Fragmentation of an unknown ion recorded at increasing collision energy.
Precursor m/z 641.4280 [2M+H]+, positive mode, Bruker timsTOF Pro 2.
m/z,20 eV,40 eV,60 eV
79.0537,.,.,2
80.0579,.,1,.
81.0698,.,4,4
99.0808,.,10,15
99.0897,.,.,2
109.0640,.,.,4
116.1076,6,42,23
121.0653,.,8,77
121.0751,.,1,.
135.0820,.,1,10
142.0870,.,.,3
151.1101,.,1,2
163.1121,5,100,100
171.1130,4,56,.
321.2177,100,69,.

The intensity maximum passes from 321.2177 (C18H29N2O3+) at low energy to 163.1121 (C11H15O+) at high energy.
{"fragments": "321.2177 C18H29N2O3+; 171.1130 C8H15N2O2+; 163.1121 C11H15O+; 121.0653 C8H9O+; 116.1076 C6H14NO+; 99.0808 C6H11O+", "formula": "C18H28N2O3", "smiles": "CCCOc1ccc(CNC(=O)NC2CCCOCC2)c(C)c1"}
